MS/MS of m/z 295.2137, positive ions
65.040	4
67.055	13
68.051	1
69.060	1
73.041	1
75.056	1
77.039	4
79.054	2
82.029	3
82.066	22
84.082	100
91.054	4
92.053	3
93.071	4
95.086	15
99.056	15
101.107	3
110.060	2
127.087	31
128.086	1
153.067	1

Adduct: [M+H]+
Formula: C15H26N4O2
Diagnostic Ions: 84.082 = tetrahydropyridinium (piperidine type)
Groups: urea, piperidine
Smiles: CNC(=O)NC1CCN(C(=O)NCC2=CCCCC2)CC1
Instrument: Bruker timsTOF Pro 2
Collision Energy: 60 eV
Ccs: 172.7
